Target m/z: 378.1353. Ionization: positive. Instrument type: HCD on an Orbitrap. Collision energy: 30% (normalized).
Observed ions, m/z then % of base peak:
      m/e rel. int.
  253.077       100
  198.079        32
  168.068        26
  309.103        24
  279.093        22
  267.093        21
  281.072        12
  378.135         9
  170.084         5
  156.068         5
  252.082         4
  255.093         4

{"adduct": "[M+H]+", "neutral_mass": "377.1288", "precursor_ion": "C20H17FN5O2+", "formula": "C20H16FN5O2", "groups": "amide; benzene ring; pyridine; aryl fluoride", "smiles": "O=C(CCn1ccnn1)Nc1ccc(Oc2ccc(F)cc2)c2ccncc12"}
